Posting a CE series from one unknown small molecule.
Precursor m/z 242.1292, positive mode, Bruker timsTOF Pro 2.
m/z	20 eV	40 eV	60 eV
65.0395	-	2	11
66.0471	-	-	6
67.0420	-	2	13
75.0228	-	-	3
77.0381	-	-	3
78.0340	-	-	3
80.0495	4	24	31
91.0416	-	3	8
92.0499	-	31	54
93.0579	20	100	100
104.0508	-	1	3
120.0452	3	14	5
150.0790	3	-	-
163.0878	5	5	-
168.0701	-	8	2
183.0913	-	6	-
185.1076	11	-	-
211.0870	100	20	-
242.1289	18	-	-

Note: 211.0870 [C13H11N2O+] is the top peak at low CE, replaced by 93.0579 [C6H7N+] once the energy is high.
adduct: [M+H]+
fragments: 211.0870 C13H11N2O+; 185.1076 C12H13N2+; 120.0452 C7H6NO+; 93.0579 C6H7N+; 92.0499 C6H6N+; 80.0495 C5H6N+
formula: C14H15N3O
smiles: CNC(=O)c1ccc(NCc2ccncc2)cc1
